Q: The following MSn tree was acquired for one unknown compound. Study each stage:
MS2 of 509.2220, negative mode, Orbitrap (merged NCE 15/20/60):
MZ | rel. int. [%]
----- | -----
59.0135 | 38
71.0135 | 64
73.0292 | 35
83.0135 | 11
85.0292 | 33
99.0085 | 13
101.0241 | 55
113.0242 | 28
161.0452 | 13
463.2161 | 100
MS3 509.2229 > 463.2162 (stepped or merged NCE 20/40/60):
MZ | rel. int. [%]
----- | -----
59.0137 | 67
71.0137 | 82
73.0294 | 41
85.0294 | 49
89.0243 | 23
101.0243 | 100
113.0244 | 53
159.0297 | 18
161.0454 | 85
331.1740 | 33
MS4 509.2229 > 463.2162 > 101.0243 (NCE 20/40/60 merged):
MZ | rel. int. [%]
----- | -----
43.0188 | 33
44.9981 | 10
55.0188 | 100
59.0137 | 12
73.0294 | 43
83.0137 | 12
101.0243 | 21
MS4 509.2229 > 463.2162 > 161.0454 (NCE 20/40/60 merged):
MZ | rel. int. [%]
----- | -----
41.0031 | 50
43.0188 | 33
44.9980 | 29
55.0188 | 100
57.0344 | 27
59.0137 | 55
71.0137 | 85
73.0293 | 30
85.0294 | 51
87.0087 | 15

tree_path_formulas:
C22H37O13- -(CH2O2)-> C21H35O11- -(C17H30O8)-> C4H5O3-
C22H37O13- -(CH2O2)-> C21H35O11- -(C15H26O6)-> C6H9O5-
Adduct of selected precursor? [M+HCOO]-
MolecularFormula: C21H36O11
SMILES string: CC1(C)C2CC(OC3OC(COC4OCC(O)(CO)C4O)C(O)C(O)C3O)C1(C)CC2O
